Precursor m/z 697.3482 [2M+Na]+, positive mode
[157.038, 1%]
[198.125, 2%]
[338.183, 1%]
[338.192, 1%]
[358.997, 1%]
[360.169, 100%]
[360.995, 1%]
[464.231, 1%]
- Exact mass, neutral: 337.1790
- So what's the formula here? C20H23N3O2
- Ion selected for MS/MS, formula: C40H46N6NaO4+
- Formula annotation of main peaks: 360.169 C20H23N3NaO2+
- Candidate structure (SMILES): CC1(c2ccccc2)CCCN(C(=O)CNC(=O)c2ccccn2)C1
- State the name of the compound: N-[2-(3-methyl-3-phenylpiperidin-1-yl)-2-oxoethyl]pyridine-2-carboxamide
- MS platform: Bruker timsTOF Pro 2
- Which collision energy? 40 eV
- Collision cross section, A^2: 266.0
